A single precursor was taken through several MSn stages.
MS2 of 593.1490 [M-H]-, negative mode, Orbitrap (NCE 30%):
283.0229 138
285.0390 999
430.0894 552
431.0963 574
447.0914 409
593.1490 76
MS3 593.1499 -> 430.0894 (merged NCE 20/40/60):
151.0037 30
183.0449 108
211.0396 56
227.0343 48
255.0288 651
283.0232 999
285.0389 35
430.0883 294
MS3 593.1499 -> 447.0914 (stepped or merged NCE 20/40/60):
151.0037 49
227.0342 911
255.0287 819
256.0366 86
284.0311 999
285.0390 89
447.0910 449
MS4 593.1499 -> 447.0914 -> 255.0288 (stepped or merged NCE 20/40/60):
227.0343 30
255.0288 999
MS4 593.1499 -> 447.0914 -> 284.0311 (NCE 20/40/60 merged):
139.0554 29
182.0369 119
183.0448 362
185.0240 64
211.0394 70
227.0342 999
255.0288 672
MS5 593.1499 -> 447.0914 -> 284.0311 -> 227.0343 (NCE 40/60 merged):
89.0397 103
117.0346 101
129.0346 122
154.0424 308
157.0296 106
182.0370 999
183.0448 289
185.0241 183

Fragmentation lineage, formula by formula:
C27H29O15- -(C6H11O5)-> C21H18O10-
C27H29O15- -(C6H10O4)-> C21H19O11- -(C7H12O6)-> C14H7O5-
C27H29O15- -(C6H10O4)-> C21H19O11- -(C6H11O5)-> C15H8O6-
1. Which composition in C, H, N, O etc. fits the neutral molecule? C27H30O15
2. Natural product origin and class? Shikimates and Phenylpropanoids > Flavonoids > Flavonols
3. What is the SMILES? CC1OC(Oc2cc(O)c3c(=O)c(OC4OC(CO)C(O)C(O)C4O)c(-c4ccc(O)cc4)oc3c2)C(O)C(O)C1O
